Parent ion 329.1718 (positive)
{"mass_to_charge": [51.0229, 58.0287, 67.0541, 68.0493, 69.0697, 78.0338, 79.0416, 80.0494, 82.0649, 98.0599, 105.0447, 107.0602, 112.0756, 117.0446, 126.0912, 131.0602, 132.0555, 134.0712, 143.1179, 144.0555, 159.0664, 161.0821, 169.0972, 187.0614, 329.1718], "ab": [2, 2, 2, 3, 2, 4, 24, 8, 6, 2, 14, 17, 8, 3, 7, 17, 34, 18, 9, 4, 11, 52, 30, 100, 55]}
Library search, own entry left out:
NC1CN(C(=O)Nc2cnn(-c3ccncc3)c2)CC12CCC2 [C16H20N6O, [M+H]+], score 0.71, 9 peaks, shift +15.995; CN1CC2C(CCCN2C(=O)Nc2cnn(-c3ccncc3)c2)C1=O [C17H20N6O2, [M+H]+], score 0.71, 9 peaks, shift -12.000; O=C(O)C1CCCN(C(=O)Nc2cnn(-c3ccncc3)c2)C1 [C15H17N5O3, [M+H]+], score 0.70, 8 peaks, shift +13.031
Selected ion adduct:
[M+H]+
Formula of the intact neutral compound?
C16H20N6O2
Functional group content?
lactam, urea, pyridine, pyrazole
Suggested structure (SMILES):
C(=O)(NCCC1CC(=O)N(C)C1)Nc1cnn(-c2ccncc2)c1
Instrument:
Orbitrap ID-X, MSn scans merged into one pseudo-MS2
Collision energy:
stepped or merged NCE 20/30/40/60
